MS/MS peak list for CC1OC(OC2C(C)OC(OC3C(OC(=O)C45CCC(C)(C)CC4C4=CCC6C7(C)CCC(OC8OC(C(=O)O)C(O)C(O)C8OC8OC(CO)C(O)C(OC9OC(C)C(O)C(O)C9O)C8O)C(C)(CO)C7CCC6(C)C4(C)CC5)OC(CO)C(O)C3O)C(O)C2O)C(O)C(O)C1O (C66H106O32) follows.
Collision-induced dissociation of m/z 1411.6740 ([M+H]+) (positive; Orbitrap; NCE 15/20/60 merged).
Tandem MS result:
strong (>30%): 111.0440 [C6H7O2+] 129.0542 [C6H9O3+] 239.0916 293.1235 [C12H21O8+] 437.3421 455.3533
medium (5-30%): 85.0283 [C4H5O2+] 147.0655 [C6H11O4+]
